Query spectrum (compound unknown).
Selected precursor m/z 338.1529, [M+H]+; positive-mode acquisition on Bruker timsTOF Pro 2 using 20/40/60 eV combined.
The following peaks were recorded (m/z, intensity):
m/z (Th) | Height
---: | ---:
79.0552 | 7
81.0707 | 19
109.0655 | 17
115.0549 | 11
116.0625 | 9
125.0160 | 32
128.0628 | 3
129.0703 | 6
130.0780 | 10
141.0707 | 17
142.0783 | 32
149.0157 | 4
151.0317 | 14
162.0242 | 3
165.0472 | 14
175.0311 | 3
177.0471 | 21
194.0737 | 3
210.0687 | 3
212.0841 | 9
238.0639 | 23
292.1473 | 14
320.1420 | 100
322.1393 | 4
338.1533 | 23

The [M+H]+ assignment implies a neutral mass of 338.1529 - 1.0073 = 337.1456 Da.
Exam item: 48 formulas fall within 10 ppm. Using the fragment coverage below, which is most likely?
C10H24N7O2PS +1.9 ppm, 86%
C18H24ClNO3 +3.4 ppm, 99%
C17H24NO4P +3.9 ppm, 99%
C16H20FN3O4 +5.5 ppm, 90%
Fragment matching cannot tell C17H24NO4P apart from C18H24ClNO3; the correct formula is C18H24ClNO3 (+3.4 ppm, RDBE 7).
What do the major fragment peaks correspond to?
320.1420 C18H23ClNO2+, loss of water (H2O)
238.0639 C12H13ClNO2+, loss of C6H12O
177.0471 C11H10Cl+, loss of C7H15NO3
142.0783 C11H10+, loss of C7H15ClNO3
125.0160 C7H6Cl+, loss of C11H19NO3; chlorobenzyl
What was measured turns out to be O=C(N1CC(CO)C(c2ccc(Cl)cc2)C1)C1(O)CCCCC1, i.e. C18H24ClNO3.
